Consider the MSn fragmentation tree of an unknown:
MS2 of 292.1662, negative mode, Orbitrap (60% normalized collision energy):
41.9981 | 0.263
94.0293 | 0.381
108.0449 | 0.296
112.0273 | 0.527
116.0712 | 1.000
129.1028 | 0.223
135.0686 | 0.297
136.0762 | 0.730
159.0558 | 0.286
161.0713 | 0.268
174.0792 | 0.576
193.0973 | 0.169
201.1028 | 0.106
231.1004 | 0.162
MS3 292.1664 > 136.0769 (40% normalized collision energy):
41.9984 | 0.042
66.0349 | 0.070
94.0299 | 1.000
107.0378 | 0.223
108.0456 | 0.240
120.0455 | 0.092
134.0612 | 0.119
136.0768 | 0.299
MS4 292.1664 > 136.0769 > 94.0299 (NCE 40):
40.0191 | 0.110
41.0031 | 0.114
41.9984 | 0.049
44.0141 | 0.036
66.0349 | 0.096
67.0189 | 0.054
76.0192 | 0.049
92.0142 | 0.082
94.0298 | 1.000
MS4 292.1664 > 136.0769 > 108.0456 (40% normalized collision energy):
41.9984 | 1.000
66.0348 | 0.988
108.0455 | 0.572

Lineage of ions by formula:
C15H22N3O3- -(C7H12N2O2)-> C8H10NO- -(C3H6)-> C5H4NO-
C15H22N3O3- -(C7H12N2O2)-> C8H10NO- -(C2H4)-> C6H6NO-
What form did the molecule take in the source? [M-H]-. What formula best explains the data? C15H23N3O3. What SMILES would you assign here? CNC(=O)C(NC(=O)c1ccc(C(C)C)[nH]c1=O)C(C)C.
